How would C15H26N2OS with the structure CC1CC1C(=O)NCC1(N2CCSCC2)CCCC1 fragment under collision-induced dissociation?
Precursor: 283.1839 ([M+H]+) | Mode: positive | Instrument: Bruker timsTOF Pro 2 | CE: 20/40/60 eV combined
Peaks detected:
abundant: 83.049 [C5H7O+]	98.097 [C6H12N+]	180.139 [C11H18NO+]	283.184 [C15H27N2OS+]
less abundant: 76.022 [C2H6NS+]	79.054 [C6H7+]	81.070 [C6H9+]	104.053 [C4H10NS+]
low abundance: 100.076 [C5H10NO+]
Collision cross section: 167.3
